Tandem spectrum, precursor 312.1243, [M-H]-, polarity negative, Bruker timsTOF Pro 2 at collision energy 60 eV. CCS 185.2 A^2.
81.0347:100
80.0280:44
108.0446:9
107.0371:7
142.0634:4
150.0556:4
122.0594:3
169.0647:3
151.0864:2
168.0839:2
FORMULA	C18H19NO4
PRECURSOR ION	C18H18NO4-
FRAGMENTS	150.0556 C8H8NO2-, 108.0446 C6H6NO-, 81.0347 C5H5O-, 80.0280 C5H4O-
SMILES	Cc1ccc(C(=O)N2CCC(c3ccccc3C(=O)O)CC2)o1
